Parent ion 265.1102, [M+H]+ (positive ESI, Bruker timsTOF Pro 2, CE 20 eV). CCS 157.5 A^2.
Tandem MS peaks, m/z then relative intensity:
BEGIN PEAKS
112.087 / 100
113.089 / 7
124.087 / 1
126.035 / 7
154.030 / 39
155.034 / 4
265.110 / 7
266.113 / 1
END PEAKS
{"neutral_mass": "264.1023", "candidate_formulas": "C7H16F4N4S (-1.0 ppm), C12H13FN4O2 (+2.5 ppm), C10H18FN2O3P (-3.7 ppm), C7H13F5N4O (+7.5 ppm); 20 CHNOPSFCl formulas within 10 ppm", "formula": "C12H13FN4O2", "name": "N-(1,3-dimethyl-1H-pyrazol-5-yl)-2-(5-fluoro-2-oxo-1,2-dihydropyridin-1-yl)acetamide", "smiles": "Cc1cc(NC(=O)Cn2cc(F)ccc2=O)n(C)n1"}
